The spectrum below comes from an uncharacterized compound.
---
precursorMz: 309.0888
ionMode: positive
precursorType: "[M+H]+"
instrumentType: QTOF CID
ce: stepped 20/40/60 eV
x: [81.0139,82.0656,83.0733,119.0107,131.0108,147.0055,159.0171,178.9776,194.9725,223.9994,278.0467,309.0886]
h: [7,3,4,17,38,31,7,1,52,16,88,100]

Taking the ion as [M+H]+, the neutral mass is 309.0888 - 1.0073 = 308.0815 Da.
Accurate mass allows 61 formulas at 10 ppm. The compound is C12H15F3N2O2S (+2.9 ppm, 5 rings plus double bonds).
Fragment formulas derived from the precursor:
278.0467 C11H11F3NO2S+, loss of methylamine (CH5N)
223.9994 C7H5F3NO2S+, loss of C5H11N
194.9725 C6H2F3O2S+, loss of C6H14N2
131.0108 C6H2F3+, loss of C6H14N2O2S
83.0733 C5H9N+, loss of C7H7F3NO2S
82.0656 C5H8N+, loss of C7H8F3NO2S
Substructures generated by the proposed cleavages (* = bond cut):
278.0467 *C1CCN(S(=O)(=O)c2cc(F)c(F)cc2F)CC1
194.9725 *S(=O)(=O)c1cc(F)c(F)cc1F
131.0108 *c1cc(F)c(F)cc1F
83.0733 *C1CCN(*)CC1
Everything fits N-methyl-1-(2,4,5-trifluorobenzenesulfonyl)piperidin-4-amine, C12H15F3N2O2S, SMILES CNC1CCN(S(=O)(=O)c2cc(F)c(F)cc2F)CC1.
